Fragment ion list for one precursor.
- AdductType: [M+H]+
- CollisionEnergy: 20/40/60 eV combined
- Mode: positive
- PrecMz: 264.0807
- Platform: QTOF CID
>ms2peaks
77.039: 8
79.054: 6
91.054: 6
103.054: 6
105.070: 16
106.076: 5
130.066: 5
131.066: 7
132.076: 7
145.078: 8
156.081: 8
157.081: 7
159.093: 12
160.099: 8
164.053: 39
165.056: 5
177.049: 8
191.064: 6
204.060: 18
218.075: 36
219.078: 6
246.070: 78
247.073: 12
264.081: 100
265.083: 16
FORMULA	C12H13N3O2S
SMILES	Cc1ccc(-n2cnnc2SCC(=O)O)cc1C
